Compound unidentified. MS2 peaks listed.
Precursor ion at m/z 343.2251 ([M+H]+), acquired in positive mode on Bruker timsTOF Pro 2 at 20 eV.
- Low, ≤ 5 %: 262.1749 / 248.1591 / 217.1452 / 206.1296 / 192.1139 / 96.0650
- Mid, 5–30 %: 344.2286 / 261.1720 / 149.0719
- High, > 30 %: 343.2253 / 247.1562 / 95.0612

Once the [M+H]+ adduct is accounted for, M = 343.2251 - 1.0073 = 342.2178 Da.
25 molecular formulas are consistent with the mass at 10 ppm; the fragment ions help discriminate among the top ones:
C16H31N4O2P -1.9 ppm, 57%
C18H26N6O +3.0 ppm, 83%
C18H34N2S2 +4.3 ppm, 76%
C17H30N2O5 +6.9 ppm, 79%
C18H26N6O explains the most fragment signal, so it is taken as the formula (+3.0 ppm, 9 rings plus double bonds).
Peak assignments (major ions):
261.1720 C14H21N4O+, loss of C4H6N2
247.1562 C13H19N4O+, loss of C5H8N2
206.1296 C11H16N3O+, loss of C7H11N3
192.1139 C10H14N3O+, loss of C8H13N3
149.0719 C8H9N2O+, loss of C10H18N4
95.0612 C5H7N2+, loss of C13H20N4O
Fragmentation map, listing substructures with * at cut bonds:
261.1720 *CN1CCCN(C(=O)c2ccc(N(C)C)cn2)CC1
247.1562 *N1CCCN(C(=O)c2ccc(N(C)C)cn2)CC1
149.0719 *C(=O)c1ccc(N(C)C)cn1
95.0612 *Cc1cnn(C)c1
Everything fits CN(C)c1ccc(C(=O)N2CCCN(Cc3cnn(C)c3)CC2)nc1, a C18H26N6O molecule.
